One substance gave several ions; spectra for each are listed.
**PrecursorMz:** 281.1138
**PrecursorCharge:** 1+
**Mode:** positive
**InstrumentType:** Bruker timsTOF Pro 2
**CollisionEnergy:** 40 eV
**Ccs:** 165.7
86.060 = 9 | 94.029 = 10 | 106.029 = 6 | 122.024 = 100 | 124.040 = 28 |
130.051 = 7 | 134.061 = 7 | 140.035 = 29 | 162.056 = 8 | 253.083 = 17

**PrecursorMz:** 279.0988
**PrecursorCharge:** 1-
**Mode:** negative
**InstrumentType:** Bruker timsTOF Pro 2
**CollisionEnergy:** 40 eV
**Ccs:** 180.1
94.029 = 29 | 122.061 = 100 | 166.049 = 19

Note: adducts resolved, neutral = 280.1065 from 281.1138 as [M+H]+; 280.1061 from 279.0988 as [M-H]-.
{"formula": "C13H16N2O5", "fragments": "from the [M-H]- precursor, 122.061 C7H8NO-; 94.029 C5H4NO-", "smiles": "CCOc1ccc(C(=O)N2CCOCC2C(=O)O)cn1", "name": "4-(6-ethoxypyridine-3-carbonyl)morpholine-3-carboxylic acid"}
